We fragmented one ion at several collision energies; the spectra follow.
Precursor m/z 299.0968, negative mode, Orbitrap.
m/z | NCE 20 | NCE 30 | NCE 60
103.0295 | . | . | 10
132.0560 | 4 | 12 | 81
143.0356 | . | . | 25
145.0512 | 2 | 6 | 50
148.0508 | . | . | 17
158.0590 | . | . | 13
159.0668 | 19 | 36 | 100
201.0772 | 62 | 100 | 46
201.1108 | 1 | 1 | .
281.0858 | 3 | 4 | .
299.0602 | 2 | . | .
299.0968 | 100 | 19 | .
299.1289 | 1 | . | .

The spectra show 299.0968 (C15H15N4OS-) as the strongest signal at low energy, with 159.0668 (C8H7N4-) taking its place at high energy.
{"adduct": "[M-H]-", "formula": "C15H16N4OS", "smiles": "N(CC(C)(O)Cc1ccsc1)c1ncnc2cnccc12"}
